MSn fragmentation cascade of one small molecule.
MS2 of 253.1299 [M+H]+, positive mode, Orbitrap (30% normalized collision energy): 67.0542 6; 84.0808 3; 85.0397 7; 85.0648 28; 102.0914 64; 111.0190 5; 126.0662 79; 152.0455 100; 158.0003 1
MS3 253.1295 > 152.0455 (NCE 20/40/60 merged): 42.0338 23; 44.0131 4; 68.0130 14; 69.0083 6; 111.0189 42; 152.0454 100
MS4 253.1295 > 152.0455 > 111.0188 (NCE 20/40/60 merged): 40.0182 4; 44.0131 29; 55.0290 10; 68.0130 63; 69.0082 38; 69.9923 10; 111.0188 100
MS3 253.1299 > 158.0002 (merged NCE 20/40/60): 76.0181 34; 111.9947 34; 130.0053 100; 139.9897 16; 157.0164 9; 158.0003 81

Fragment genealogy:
C11H17N4O3+ -(C5H11NO)-> C6H6N3O2+ -(C2H3N)-> C4H3N2O2+
Q: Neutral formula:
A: C11H16N4O3
Q: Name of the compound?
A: 1-(6-methoxypyrimidin-4-yl)-3-[(oxolan-2-yl)methyl]urea
Q: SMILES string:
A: COc1cc(NC(=O)NCC2CCCO2)ncn1
